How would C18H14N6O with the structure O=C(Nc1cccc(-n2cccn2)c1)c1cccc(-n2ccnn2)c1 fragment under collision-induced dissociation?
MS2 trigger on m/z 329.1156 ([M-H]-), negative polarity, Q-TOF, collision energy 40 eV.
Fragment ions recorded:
(75.024 3),(115.044 6),(116.051 61),(131.061 18),(157.041 100),(158.072 13),(184.052 4),(261.090 4),(301.110 6)
